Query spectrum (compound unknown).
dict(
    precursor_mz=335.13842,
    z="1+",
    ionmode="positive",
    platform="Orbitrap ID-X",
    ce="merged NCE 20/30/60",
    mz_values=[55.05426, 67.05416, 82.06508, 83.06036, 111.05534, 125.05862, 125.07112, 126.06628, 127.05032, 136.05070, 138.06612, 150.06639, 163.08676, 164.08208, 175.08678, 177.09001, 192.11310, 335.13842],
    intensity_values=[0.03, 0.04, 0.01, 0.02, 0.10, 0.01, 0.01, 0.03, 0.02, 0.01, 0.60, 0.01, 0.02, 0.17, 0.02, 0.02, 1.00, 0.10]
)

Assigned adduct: [M+H]+. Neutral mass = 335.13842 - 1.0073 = 334.1311 Da.
Mass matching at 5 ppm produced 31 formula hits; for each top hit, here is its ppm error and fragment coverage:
C10H16F2N8O3 -0.6 ppm, 100%
C15H19ClN6O +0.8 ppm, 99%
C14H19N6O2P +1.3 ppm, 100%
No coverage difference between C15H19ClN6O and C10H16F2N8O3 was observed; formula = C15H19ClN6O (+0.8 ppm, RDBE 9).
Annotated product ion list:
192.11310 C10H14N3O+, loss of C5H6ClN3
164.08208 C8H10N3O+, loss of C7H10ClN3
138.06612 C6H8N3O+, loss of C9H12ClN3
126.06628 C5H8N3O+, loss of C10H12ClN3
111.05534 C5H7N2O+, loss of C10H13ClN4
67.05416 C5H7+, loss of C10H13ClN6O
Suggested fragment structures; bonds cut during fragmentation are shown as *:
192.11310 *C1CCN(c2nccn(C)c2=O)CC1
126.06628 *N(*)c1nccn(C)c1=O
111.05534 *c1nccn(C)c1=O
Final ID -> CN(c1ncc(Cl)cn1)C1CCN(c2nccn(C)c2=O)CC1 | C15H19ClN6O
